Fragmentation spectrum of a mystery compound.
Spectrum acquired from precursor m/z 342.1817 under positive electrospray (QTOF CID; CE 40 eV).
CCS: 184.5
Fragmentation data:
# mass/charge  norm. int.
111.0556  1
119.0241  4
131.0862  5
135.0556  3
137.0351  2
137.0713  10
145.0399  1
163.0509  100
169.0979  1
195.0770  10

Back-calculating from [M+H]+, 342.1817 - 1.0073 yields a neutral mass of 341.1744 Da.
Searched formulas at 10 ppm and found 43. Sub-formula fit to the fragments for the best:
C12H23N9OS -0.6 ppm, 99%
C19H23N3O3 +1.4 ppm, 100%
C13H24N7O2P +4.4 ppm, 100%
Tied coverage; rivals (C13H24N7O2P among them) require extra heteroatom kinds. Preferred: C19H23N3O3, +1.4 ppm, RDBE 10.
The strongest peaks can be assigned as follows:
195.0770 C9H11N2O3+, loss of C10H13N
163.0509 C8H7N2O2+, loss of C11H17NO
137.0713 C7H9N2O+, loss of C12H15NO2
131.0862 C10H11+, loss of C9H13N3O3
119.0241 C6H3N2O+, loss of C13H21NO2
Bond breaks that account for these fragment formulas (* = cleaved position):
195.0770 *C(=O)Nc1ccc(=O)n(CCOC)c1
163.0509 *CCn1cc(NC(*)=O)ccc1=O
137.0713 *CCn1cc(N*)ccc1=O
131.0862 *C1(C)Cc2ccccc2C1
Final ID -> COCCn1cc(NC(=O)NC2(C)Cc3ccccc3C2)ccc1=O | C19H23N3O3
